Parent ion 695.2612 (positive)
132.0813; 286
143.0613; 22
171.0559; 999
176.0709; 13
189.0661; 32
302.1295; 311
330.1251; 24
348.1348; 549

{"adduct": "[2M+H]+", "formula": "C20H17N3O3", "smiles": "O=C(O)C1Cc2ccccc2CN1C(=O)c1cccc(-n2cccn2)c1", "name": "2-[3-(1H-pyrazol-1-yl)benzoyl]-1,2,3,4-tetrahydroisoquinoline-3-carboxylic acid", "instrument": "Bruker timsTOF Pro 2", "collision_energy": "40 eV", "ccs": "256.7"}
